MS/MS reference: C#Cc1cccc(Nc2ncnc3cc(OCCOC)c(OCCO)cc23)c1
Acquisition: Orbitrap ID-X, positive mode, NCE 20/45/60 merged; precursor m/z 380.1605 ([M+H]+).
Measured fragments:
59.049, 94 (C3H7O+)
161.034, 47
206.060, 42
248.082, 60 (C15H10N3O+)
250.098, 163 (C15H12N3O+)
260.082, 35 (C16H10N3O+)
276.077, 275 (C16H10N3O2+)
277.085, 108
278.093, 999 (C16H12N3O2+)
304.108, 36 (C18H14N3O2+)
322.119, 293 (C18H16N3O3+)
380.161, 677 (C21H22N3O4+)
